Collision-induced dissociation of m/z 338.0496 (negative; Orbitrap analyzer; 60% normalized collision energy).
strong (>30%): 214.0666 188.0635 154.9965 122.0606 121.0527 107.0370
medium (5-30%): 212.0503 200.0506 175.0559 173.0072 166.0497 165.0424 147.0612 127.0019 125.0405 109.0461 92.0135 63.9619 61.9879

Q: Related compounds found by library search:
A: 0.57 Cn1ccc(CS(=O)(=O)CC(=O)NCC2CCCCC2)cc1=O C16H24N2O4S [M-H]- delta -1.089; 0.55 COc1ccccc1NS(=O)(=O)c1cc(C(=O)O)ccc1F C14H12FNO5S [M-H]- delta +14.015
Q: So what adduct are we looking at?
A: [M-H]-
Q: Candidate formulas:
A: C15H14FNO5S (-2.3 ppm), C11H10F5N5S (-2.5 ppm), C8H20ClFN3O4PS (-4.7 ppm); 48 CHNOPSFCl formulas within 5 ppm
Q: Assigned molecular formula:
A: C15H14FNO5S
Q: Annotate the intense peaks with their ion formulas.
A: 122.0606 C7H8NO-, 121.0527 C7H7NO-, 107.0370 C6H5NO-
Q: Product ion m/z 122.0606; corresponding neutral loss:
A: C8H5FO4S
Q: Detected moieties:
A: carboxylic acid, methoxy, aniline nitrogen, sulfonamide, benzene ring, aryl fluoride
Q: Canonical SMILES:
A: COc1cc(NS(=O)(=O)c2cc(F)ccc2C)ccc1C(=O)O
